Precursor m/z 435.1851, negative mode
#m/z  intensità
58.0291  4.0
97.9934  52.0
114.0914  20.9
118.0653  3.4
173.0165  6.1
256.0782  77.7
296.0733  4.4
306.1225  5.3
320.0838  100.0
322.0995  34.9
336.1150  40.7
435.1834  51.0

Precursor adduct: [M-H]-. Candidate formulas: C17H31F3O9 (+0.8 ppm), C14H26F2N10O2S (-1.2 ppm), C24H28N4O2S (-2.1 ppm), C24H34ClO3P (-2.4 ppm); 90 CHNOPSFCl formulas within 5 ppm. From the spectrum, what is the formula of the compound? C24H28N4O2S. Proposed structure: Cc1ccc(CNC(=O)c2ccc(-n3ccnc3SCC(=O)NC(C)(C)C)cc2)cc1. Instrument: Orbitrap ID-X. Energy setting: NCE 20.
